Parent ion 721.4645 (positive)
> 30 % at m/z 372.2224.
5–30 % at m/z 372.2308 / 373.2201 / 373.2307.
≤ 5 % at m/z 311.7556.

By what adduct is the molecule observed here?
[2M+Na]+
Based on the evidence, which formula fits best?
C19H31N3O3
Instrument:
Bruker timsTOF Pro 2
CE:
40 eV
